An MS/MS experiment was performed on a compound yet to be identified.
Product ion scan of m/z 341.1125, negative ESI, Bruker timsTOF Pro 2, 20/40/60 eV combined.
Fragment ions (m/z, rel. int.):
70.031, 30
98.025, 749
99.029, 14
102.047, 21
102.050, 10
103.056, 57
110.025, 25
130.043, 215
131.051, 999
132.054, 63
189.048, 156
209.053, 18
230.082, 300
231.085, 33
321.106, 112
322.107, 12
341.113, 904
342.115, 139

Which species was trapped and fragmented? [M-H]-. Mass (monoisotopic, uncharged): 342.1191. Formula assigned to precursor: C16H16F3N2O3-. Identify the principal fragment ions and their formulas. 321.106 C16H15F2N2O3-, 230.082 C13H12NO3-, 189.048 C7H7F2N2O2-, 130.043 C9H6O-, 98.025 C4H4NO2-. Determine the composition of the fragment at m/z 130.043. C9H6O-. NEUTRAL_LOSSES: FH (hydrogen fluoride) to 321.106. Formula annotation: C16H17F3N2O3. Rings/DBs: 8. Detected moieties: amide, lactam, phenol, benzene ring, trifluoromethyl. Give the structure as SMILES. O=C(NC1CCc2c(O)cccc21)C1CC(=O)N(CC(F)(F)F)C1. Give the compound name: N-(4-hydroxy-2,3-dihydro-1H-inden-1-yl)-5-oxo-1-(2,2,2-trifluoroethyl)pyrrolidine-3-carboxamide.
